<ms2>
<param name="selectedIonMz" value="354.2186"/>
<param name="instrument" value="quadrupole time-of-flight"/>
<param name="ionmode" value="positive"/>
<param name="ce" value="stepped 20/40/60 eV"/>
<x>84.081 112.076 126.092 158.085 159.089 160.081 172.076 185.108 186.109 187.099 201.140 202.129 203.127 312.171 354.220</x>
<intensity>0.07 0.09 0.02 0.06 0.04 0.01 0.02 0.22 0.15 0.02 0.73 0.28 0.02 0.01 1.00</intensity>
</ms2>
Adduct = [M+H]+
Formula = C21H27N3O2
Groups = amide, benzene ring, pyridine, piperidine
Smiles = CC(=O)N1CCC(C(=O)Nc2c(C(C)C)c(C)nc3ccccc23)CC1
Name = 1-acetyl-N-[2-methyl-3-(propan-2-yl)quinolin-4-yl]piperidine-4-carboxamide
